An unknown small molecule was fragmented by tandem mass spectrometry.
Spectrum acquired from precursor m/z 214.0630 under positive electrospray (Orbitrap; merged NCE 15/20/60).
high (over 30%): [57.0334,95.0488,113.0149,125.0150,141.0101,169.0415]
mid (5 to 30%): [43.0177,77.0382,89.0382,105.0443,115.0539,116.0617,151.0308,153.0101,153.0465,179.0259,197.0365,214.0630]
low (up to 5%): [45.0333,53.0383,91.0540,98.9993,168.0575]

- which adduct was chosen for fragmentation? [M+H]+
- Empirical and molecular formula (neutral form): C10H12ClNO2
- In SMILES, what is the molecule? C(=O)(O)C(N)(CC)c1cccc(Cl)c1
